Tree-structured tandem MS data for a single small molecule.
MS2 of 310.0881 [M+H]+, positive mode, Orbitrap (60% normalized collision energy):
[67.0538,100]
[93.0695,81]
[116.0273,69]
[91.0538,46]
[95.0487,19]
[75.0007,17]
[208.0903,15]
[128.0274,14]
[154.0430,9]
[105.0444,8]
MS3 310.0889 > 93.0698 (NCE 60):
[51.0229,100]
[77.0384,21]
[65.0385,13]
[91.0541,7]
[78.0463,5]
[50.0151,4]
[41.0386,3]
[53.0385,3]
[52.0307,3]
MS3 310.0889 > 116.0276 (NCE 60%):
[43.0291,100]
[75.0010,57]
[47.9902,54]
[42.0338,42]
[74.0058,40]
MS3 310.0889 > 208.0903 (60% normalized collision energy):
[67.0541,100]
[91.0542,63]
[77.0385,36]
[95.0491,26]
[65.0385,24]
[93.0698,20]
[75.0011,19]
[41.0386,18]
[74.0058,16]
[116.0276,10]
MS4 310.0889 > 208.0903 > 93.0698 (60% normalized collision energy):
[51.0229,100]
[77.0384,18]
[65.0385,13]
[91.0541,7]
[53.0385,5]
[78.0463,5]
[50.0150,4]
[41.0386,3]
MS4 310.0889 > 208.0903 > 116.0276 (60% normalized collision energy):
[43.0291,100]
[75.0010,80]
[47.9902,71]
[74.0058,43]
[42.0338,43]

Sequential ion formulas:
C13H17ClN5S+ -(C6H8ClN5S)-> C7H9+
C13H17ClN5S+ -(C10H11ClN2)-> C3H6N3S+
C13H17ClN5S+ -(C3H3ClN2)-> C10H14N3S+ -(C3H5N3S)-> C7H9+
C13H17ClN5S+ -(C3H3ClN2)-> C10H14N3S+ -(C7H8)-> C3H6N3S+
Q: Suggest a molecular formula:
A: C13H16ClN5S
Q: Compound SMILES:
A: Cc1nsc(N2C3CCC2CC(n2cc(Cl)cn2)C3)n1
